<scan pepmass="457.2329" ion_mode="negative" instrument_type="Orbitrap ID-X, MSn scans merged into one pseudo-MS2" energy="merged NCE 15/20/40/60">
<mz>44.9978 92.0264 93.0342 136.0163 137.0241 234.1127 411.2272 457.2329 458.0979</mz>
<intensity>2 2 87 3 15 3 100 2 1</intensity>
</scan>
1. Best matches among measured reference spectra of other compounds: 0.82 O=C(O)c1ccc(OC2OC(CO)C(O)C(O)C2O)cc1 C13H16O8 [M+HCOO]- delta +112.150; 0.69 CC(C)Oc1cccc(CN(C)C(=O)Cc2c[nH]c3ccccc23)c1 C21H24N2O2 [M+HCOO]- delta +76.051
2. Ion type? [M+HCOO]-
3. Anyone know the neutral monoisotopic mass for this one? 412.2362
4. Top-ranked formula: C24H32N2O4
5. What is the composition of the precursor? C25H33N2O6-
6. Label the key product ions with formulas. 411.2272 C24H31N2O4-; 137.0241 C7H5O3-; 93.0342 C6H5O-
7. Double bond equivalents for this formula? 10
8. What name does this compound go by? trans-AUCB
9. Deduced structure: O=C(NC1CCC(Oc2ccc(C(=O)O)cc2)CC1)NC12CC3CC(CC(C3)C1)C2
